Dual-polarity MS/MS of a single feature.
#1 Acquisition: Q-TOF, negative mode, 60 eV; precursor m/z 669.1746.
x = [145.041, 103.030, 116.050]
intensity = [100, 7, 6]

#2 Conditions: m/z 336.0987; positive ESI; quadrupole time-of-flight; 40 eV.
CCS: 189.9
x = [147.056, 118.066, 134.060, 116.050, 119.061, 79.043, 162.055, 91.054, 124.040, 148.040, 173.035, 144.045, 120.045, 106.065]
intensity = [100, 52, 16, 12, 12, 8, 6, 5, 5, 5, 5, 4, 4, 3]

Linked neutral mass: 335.0909 from 669.1746 as [2M-H]-; 335.0914 from 336.0987 as [M+H]+
Formula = C18H13N3O4
Fragments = from the [2M-H]- precursor, 145.041 C8H5N2O-; 116.050 C8H6N-
Smiles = O=C(O)C1CN(C(=O)c2cc(-c3ccncc3)on2)c2ccccc21
